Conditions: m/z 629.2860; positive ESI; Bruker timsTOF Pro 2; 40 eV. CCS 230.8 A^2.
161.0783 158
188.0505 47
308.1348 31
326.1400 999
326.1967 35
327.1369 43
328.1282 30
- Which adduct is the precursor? [2M+Na]+
- Formula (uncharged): C15H18FN5O
- Hydrogen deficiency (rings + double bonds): 9
- What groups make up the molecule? urea; benzene ring; pyrimidine; aryl fluoride
- Report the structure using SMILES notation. Cc1ccc(CNC(=O)NCCNc2ncccn2)cc1F
